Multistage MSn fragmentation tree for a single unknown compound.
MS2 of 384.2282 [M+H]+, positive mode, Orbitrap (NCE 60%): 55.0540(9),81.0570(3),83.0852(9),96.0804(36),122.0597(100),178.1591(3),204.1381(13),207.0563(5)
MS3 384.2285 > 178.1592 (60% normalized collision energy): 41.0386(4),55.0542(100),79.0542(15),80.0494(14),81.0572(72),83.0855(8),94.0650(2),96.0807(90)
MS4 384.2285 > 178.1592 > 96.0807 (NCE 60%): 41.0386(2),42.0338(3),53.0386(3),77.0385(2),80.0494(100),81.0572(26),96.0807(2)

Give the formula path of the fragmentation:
C22H30N3O3+ -(C10H10N2O3)-> C12H20N+ -(C6H10)-> C6H10N+
Formula: C22H29N3O3
Smiles: COc1cc(NC(=O)c2cc(C)n(C3CCCCC3)c2C)ccc1NC(C)=O
